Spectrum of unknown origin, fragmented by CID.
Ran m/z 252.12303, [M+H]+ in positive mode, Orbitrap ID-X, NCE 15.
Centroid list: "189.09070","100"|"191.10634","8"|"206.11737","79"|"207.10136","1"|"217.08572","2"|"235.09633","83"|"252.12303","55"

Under [M+H]+, neutral M equals 252.12303 - 1.0073 = 251.1158 Da.
Even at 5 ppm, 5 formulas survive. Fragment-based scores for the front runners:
C13H17NO4 0.0 ppm, 99%
C11H19F2NOS +0.8 ppm, 32%
C8H18ClN5O2 +3.4 ppm, 0%
A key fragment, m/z 189.09070, matches C12H13O2+ derived from C13H17NO4 and has no counterpart in C11H19F2NOS.
Fragment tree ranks C13H17NO4 first (0.0 ppm, RDBE 6).
Fragment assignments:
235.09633 C13H15O4+, loss of ammonia (H3N)
206.11737 C12H16NO2+, loss of formic acid (or H2O + CO) (CH2O2)
191.10634 C12H15O2+, loss of CH3NO2
189.09070 C12H13O2+, loss of CH5NO2
Interpreted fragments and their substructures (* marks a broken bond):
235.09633 *C1(C(=O)O)CCc2c(OC)ccc(OC)c2C1
206.11737 *C1(N)CCc2c(OC)ccc(OC)c2C1
191.10634 *C1(*)CCc2c(OC)ccc(OC)c2C1
189.09070 *C1(*)CCc2c(OC)ccc(OC)c2C1
Confirmed: COc1ccc(OC)c2c1CCC(N)(C(=O)O)C2 (C13H17NO4).
